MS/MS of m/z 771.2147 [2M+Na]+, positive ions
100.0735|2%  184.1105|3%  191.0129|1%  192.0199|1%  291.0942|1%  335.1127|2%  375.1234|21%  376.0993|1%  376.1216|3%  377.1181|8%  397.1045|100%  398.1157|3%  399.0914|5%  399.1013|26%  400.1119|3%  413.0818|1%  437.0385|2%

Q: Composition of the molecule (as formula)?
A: C18H19ClN4O3
Q: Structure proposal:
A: COC1CC(c2nnc(C)o2)N(C(=O)Cc2c[nH]c3cc(Cl)ccc23)C1
Q: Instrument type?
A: Bruker timsTOF Pro 2
Q: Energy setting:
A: 40 eV
Q: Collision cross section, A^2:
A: 256.8
